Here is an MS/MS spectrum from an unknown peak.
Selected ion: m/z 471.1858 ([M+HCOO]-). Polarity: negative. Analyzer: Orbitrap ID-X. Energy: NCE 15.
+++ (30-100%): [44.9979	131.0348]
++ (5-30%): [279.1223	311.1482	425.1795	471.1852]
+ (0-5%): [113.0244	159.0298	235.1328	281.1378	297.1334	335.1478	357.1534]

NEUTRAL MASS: 426.1890
PRECURSOR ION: C22H31O11-
FRAGMENTS: 425.1795 C21H29O9-; 311.1482 C16H23O6-; 279.1223 C15H19O5-; 131.0348 C5H7O4-; 44.9979 CHO2-
NEUTRAL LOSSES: CH2O2 (formic acid from the adduct) to 425.1795
FORMULA: C21H30O9
RDBE: 7
CLASS: Sesquiterpenoids
GROUPS: ester; aldehyde; alcohol; methoxy
SMILES: C=C(C(=O)OC1CC2(C)C(O)CCC(C=O)C2C(O)C1C(=C)C(=O)OC)C(O)CO
